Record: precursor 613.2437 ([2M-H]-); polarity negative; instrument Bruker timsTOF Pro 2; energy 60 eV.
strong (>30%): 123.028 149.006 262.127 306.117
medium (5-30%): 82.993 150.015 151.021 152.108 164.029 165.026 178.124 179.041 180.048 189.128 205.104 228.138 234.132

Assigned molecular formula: C16H21NO3S
What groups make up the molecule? carboxylic acid; amide; thiophene
Give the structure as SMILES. C1C(C(=O)N(CC(=O)O)C2CCCCC2)C1c1ccsc1
